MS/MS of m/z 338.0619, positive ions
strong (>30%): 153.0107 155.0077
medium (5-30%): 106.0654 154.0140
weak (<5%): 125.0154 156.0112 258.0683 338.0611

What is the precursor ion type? [M+H]+. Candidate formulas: C16H16ClNO3S (+2.0 ppm), C14H9F6NO2 (+2.6 ppm), C17H8F5NO (+6.0 ppm), C9H13ClFN7O2S (+6.6 ppm); 100 CHNOPSFCl formulas within 10 ppm. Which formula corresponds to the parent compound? C16H16ClNO3S. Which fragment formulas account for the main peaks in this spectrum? 153.0107 C8H6ClO+; 106.0654 C7H8N+. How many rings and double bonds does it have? 9. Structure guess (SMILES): Cc1cc(C(=O)Nc2ccccc2CS(C)(=O)=O)ccc1Cl. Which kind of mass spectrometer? Bruker timsTOF Pro 2. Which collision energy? 20 eV. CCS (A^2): 175.9.
